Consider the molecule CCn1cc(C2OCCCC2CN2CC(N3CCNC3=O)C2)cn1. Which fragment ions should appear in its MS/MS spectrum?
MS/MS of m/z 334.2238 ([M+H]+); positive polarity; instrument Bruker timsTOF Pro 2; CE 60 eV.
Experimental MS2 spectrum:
68.0500	17	C4H6N+
70.0299	11	C3H4NO+
70.0661	15	C4H8N+
80.0504	21	C5H6N+
81.0455	16	C4H5N2+
82.0657	34	C5H8N+
84.0817	14	C5H10N+
99.0559	80	C4H7N2O+
109.0764	28	C6H9N2+
111.0557	10	C5H7N2O+
113.0717	62	C5H9N2O+
125.0715	100	C6H9N2O+
127.0871	30	C6H11N2O+
137.0713	11	C7H9N2O+
151.0873	11	C8H11N2O+
154.0978	72	C7H12N3O+
